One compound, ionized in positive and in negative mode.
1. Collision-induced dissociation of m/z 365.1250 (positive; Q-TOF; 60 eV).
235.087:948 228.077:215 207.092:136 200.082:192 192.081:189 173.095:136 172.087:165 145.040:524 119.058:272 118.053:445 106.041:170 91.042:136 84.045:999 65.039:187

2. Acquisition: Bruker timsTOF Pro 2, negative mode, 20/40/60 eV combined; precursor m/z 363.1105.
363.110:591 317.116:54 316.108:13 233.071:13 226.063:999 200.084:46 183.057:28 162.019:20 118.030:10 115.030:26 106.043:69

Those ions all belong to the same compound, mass 364.1177 from 365.1250 as [M+H]+, 364.1178 from 363.1105 as [M-H]-.
Molecular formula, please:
C19H16N4O4
Can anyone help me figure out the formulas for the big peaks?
from the [M-H]- precursor, 317.116 C19H15N3O2-; 226.063 C12H8N3O2-; 200.084 C11H10N3O-
Q: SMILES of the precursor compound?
Cc1cc(=O)[nH]c(-c2cccc(NC(=O)c3cccc(C)c3[N+](=O)[O-])c2)n1
